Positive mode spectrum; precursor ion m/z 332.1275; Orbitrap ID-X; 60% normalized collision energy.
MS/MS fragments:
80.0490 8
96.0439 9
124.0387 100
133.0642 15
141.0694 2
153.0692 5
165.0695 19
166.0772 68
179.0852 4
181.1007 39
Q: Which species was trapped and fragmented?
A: [M+H]+
Q: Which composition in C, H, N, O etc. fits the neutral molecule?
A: C21H17NO3
Q: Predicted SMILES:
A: Cc1ccc(C(=O)C(OC(=O)c2ccncc2)c2ccccc2)cc1
Q: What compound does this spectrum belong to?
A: 2-(4-methylphenyl)-2-oxo-1-phenylethyl isonicotinate
